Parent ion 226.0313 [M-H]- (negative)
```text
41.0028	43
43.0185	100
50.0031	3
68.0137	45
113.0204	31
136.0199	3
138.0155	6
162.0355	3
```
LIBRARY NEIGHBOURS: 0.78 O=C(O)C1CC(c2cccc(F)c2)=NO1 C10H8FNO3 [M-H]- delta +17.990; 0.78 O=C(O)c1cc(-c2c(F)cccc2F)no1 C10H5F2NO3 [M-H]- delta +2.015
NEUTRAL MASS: 227.0394
FORMULA: C10H7F2NO3
FRAGMENTS: 138.0155 C7H2F2N-, 113.0204 C6H3F2-, 68.0137 C3H2NO-, 43.0185 C2H3O-, 41.0028 C2HO-
GROUPS: carboxylic acid; benzene ring; aryl fluoride
SMILES: c1(F)ccc(F)cc1C1=NOC(C(=O)O)C1
INSTRUMENT: Orbitrap ID-X
COLLISION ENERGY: NCE 20%
